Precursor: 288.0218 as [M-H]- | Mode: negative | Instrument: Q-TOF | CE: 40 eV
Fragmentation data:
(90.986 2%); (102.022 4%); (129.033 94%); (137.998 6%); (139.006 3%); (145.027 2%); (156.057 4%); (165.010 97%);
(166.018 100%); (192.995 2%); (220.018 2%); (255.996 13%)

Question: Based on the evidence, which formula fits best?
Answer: C10H12ClN3O3S
Question: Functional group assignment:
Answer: methoxy; aniline nitrogen; sulfonamide; benzene ring; pyrazole; aryl chloride
Question: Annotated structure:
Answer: COCCS(=O)(=O)Nc1ccc2[nH]ncc2c1Cl
